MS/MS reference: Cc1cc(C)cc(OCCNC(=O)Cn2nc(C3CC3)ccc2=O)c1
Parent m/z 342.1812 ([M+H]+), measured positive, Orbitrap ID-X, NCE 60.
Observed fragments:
m/z:
149.0706,121.0519,122.0597,93.0570,94.0648,120.0440,92.0491,167.0813,177.0657,95.0488
Intensity:
100.0,33.0,9.3,8.1,7.2,5.6,3.9,3.4,2.8,2.2
